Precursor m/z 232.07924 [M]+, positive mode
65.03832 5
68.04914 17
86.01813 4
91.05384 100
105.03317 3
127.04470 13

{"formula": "C13H14NOS+", "fragments": "127.04470 C6H9NS+, 91.05384 C7H7+", "diagnostic_ions": "105.03317 = benzoyl", "class": "Organooxygen compounds / Carbonyl compounds", "groups": "ketone, benzene ring, thiazole", "name": "Alagebrium", "smiles": "c1ccccc1C(=O)C[n+]1csc(C)c1C", "instrument": "Orbitrap ID-X", "collision_energy": "NCE 60"}
